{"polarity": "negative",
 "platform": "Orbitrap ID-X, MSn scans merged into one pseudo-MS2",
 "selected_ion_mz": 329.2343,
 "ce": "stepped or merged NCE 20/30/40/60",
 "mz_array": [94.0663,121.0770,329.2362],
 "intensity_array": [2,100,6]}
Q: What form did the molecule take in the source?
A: [M-H]-
Q: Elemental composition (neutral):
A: C19H30N4O
Q: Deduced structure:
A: Cc1ccc(NC(=O)NCC2CCCN2C2CCCCC2)c(C)n1
